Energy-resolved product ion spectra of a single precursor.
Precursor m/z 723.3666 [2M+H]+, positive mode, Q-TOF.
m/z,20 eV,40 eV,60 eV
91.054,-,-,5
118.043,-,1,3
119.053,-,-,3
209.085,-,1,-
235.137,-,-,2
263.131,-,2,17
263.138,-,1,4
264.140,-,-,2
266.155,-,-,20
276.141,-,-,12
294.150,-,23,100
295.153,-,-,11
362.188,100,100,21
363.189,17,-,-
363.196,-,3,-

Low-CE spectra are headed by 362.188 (C22H24N3O2+); high-CE spectra are headed by 294.150 (C19H20NO2+).
{"fragments": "362.188 C22H24N3O2+, 294.150 C19H20NO2+, 276.141 C19H18NO+, 266.155 C18H20NO+", "formula": "C22H23N3O2", "smiles": "O=C(c1ccc(Cn2ccnc2)cc1)N1CCC(CO)(c2ccccc2)C1"}
